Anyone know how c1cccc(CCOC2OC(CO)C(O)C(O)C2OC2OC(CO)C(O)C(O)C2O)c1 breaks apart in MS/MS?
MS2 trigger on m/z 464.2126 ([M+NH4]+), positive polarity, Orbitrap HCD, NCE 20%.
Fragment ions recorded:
Intense: 85.0282 [C4H5O2+] / 145.0496 [C6H9O4+] / 163.0603 [C6H11O5+]
Moderate: 97.0283 [C5H5O2+] / 127.0388 [C6H7O3+] / 285.1345 [C14H21O6+] / 325.1142 [C12H21O10+]
Faint: 91.0387 [C3H7O3+] / 105.0697 [C8H9+]
